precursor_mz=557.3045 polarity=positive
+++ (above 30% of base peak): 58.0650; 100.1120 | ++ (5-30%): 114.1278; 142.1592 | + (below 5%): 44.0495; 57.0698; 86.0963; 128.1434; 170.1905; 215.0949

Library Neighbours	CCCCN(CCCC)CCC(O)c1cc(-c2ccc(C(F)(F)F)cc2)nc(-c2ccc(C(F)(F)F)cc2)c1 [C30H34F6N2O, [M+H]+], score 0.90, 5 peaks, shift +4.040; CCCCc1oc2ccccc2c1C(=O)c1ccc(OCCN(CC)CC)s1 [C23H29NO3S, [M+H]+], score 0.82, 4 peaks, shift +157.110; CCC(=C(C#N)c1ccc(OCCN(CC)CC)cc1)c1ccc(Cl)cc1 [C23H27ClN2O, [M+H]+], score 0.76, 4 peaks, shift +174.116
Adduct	[M+H]+
Neutral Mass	556.2971
Formula	C31H44N2O5S
Precursor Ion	C31H45N2O5S+
Name	Dronedarone
Smiles	CCCCc1oc2ccc(NS(C)(=O)=O)cc2c1C(=O)c1ccc(OCCCN(CCCC)CCCC)cc1
Instrument	Orbitrap ID-X
Collision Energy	60% (normalized)
